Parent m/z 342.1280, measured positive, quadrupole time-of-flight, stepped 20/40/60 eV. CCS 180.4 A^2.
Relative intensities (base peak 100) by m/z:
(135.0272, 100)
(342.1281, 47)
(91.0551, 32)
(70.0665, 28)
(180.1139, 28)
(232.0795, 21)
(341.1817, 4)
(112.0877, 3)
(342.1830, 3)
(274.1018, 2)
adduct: [M+H]+
neutral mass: 341.1198
precursor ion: C18H20N3O2S+
fragments: 135.0272 C8H7S+; 91.0551 C7H7+; 70.0665 C4H8N+
diagnostic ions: 91.0551 = benzyl/tropylium; 70.0665 = pyrrolinium (proline/pyrrolidine immonium)
formula: C18H19N3O2S
rdbe: 11
groups: amide; thioether; benzene ring; pyrrolidine
smiles: O=C(C1Cc2ccccc2S1)N1CCCC1c1noc(C2CC2)n1
